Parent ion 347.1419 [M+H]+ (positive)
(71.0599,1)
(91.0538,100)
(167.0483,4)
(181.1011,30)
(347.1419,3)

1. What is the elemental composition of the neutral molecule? C18H22N2O3S
2. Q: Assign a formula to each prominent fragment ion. 167.0483 C4H11N2O3S+; 91.0538 C7H7+
3. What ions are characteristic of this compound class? 91.0538 = benzyl/tropylium
4. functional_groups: amide, sulfonamide, benzene ring
5. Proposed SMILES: c1ccccc1CN(CC(=O)N(C)Cc1ccccc1)S(C)(=O)=O
6. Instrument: Orbitrap ID-X
7. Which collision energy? 20% (normalized)
